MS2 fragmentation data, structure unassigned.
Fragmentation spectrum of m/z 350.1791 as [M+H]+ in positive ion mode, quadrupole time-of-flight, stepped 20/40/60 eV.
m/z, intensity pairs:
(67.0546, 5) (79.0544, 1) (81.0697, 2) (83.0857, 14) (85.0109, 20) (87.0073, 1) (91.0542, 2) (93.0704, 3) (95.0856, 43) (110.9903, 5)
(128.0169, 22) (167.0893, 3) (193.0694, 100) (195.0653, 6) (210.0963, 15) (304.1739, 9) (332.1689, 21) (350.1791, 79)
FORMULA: C19H27NO3S
SMILES: O=C(NC1CCCC(C(=O)O)CC1)c1csc(C2CCCCC2)c1
NAME: 4-(5-cyclohexylthiophene-3-amido)cycloheptane-1-carboxylic acid
